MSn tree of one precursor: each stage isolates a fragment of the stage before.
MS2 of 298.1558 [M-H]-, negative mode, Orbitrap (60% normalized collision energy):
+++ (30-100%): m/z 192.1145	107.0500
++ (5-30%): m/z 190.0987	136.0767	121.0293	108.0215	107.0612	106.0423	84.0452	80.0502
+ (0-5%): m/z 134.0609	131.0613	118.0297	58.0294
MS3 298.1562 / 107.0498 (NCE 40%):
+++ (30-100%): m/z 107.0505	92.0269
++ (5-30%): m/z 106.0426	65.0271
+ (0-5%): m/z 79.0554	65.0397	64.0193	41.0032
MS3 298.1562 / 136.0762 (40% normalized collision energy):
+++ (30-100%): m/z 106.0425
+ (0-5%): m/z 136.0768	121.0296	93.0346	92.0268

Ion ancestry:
C17H20N3O2-, minus C10H13N3O gives C7H7O-
C17H20N3O2-, minus C9H10N2O gives C8H10NO-
1. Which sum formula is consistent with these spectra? C17H21N3O2
2. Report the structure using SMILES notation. C(=O)(C1CCc2cnn(C)c2C1)N(C)Cc1cccc(O)c1
